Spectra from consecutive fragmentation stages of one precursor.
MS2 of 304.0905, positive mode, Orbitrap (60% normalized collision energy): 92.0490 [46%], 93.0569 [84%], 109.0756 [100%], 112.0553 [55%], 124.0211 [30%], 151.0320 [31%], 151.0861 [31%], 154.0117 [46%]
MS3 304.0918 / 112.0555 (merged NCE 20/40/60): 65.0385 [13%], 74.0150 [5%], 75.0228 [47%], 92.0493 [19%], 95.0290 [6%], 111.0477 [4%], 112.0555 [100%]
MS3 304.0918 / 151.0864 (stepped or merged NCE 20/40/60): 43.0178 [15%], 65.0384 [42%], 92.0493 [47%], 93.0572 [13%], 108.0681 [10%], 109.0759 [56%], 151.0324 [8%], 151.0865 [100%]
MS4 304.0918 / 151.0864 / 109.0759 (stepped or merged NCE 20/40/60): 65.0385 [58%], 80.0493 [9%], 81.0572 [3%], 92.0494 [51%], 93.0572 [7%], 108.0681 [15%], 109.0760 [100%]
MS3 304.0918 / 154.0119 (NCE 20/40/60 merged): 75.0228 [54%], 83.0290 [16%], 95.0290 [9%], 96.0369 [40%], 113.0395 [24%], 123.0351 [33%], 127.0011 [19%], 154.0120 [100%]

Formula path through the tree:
C15H15FN3OS+, minus C9H8N2OS gives C6H7FN+
C15H15FN3OS+, minus C7H4FNS gives C8H11N2O+, minus C2H2O gives C6H9N2+
C15H15FN3OS+, minus C8H10N2O gives C7H5FNS+
Ion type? [M+H]+
Molecular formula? C15H14FN3OS
Structure, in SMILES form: CC(=O)Nc1ccc(NC(=S)Nc2ccc(F)cc2)cc1
